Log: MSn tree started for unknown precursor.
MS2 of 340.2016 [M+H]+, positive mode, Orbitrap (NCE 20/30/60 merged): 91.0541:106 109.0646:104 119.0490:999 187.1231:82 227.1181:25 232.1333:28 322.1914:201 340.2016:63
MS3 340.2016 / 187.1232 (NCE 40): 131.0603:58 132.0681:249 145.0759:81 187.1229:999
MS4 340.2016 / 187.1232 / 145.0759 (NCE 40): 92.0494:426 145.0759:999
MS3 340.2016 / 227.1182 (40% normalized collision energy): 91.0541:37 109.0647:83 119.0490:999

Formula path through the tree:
C20H26N3O2+, minus C8H11NO2 gives C12H15N2+, minus C3H6 gives C9H9N2+
C20H26N3O2+, minus C6H11NO gives C14H15N2O+
Q: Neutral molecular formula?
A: C20H25N3O2
Q: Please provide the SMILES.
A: Cc1ccc(C(=O)NCCCCCC(=O)Nc2ccccc2N)cc1
